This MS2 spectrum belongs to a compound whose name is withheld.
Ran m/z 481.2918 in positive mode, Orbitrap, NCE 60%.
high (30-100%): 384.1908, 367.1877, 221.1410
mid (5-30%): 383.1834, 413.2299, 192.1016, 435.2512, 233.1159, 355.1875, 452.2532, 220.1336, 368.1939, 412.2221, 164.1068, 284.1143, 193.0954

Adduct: [M+H]+
Fragments: 452.2532 C24H32N6O3+; 435.2512 C24H31N6O2+; 413.2299 C21H29N6O3+; 384.1908 C19H24N6O3+; 383.1834 C19H23N6O3+; 367.1877 C19H23N6O2+; 355.1875 C18H23N6O2+; 192.1016 C11H14NO2+
Formula: C26H36N6O3
Groups: lactam; alcohol; aniline nitrogen; benzene ring; piperidine; pyrimidine
Smiles: CCOc1cc(N2CCC(O)CC2)ccc1Nc1ncc2c(n1)N(C1CCCC1)CCC(=O)N2C
Name: Mps1-IN-2
